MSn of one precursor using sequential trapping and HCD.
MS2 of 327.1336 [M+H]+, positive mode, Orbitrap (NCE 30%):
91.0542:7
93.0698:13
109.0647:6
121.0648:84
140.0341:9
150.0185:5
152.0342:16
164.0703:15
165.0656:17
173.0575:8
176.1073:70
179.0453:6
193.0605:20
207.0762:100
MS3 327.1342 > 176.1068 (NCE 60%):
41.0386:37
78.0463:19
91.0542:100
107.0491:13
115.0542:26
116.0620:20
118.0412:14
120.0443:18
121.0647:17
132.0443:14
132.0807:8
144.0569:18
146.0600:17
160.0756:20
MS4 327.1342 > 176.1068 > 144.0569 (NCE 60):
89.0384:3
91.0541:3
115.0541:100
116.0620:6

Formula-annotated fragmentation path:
C18H19N2O4+ -(C7H5NO3)-> C11H14NO+ -(CH6N)-> C10H8O+
Formula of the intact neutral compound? C18H18N2O4. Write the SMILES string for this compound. COc1ccccc1CN(C(=O)c1cncc(C(=O)O)c1)C1CC1.
